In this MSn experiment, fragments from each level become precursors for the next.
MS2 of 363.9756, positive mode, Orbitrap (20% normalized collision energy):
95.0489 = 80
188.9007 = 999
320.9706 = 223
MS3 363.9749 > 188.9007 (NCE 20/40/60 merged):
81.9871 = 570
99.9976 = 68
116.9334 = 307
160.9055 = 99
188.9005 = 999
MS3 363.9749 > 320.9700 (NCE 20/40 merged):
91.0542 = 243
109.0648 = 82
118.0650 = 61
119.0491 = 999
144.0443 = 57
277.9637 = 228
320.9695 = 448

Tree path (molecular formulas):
C14H11BrN3O2S+ -(C9H9N3O)-> C5H2BrOS+
C14H11BrN3O2S+ -(CHNO)-> C13H10BrN2OS+
Question: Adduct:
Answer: [M+H]+
Question: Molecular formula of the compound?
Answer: C14H10BrN3O2S
Question: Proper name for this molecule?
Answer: KKL-10
Question: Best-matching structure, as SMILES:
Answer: c1cc(Br)sc1C(=O)Nc1nnc(-c2ccc(C)cc2)o1
